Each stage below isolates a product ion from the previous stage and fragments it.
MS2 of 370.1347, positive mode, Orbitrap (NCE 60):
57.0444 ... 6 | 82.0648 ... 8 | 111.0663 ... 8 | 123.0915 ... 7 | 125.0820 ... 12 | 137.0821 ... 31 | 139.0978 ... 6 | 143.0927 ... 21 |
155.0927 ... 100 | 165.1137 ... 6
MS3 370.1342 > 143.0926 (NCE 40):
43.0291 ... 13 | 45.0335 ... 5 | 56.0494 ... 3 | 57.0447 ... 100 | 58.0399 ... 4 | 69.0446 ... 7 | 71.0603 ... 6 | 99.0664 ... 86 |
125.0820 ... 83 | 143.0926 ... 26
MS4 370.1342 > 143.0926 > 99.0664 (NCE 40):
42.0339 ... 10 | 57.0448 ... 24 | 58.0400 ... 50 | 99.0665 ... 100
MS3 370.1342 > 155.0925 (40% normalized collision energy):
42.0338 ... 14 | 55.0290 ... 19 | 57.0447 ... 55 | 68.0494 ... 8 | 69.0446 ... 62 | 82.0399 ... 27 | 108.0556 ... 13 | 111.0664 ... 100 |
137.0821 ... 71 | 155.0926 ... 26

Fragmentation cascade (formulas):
C15H21FN5O3S+ -(C10H10FNO2S)-> C5H11N4O+ -(C2H4O)-> C3H7N4+
C15H21FN5O3S+ -(C9H10FNO2S)-> C6H11N4O+
adduct	[M+H]+
formula	C15H20FN5O3S
smiles	CC(O)c1nnc(N2CCN(S(=O)(=O)c3ccc(F)cc3)CC2)n1C
